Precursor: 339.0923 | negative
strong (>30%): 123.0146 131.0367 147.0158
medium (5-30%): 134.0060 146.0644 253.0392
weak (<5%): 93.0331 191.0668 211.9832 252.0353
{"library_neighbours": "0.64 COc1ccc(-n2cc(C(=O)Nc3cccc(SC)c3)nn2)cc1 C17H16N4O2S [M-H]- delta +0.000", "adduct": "[M-H]-", "formula": "C17H16N4O2S", "fragments": "147.0158 C8H5NS-, 134.0060 C7H4NS-, 123.0146 C6H5NS-, 93.0331 C6H5O-", "smiles": "COc1cccc(-n2cc(C(=O)Nc3ccc(SC)cc3)nn2)c1", "instrument": "Bruker timsTOF Pro 2", "collision_energy": "60 eV", "ccs": "191.6"}
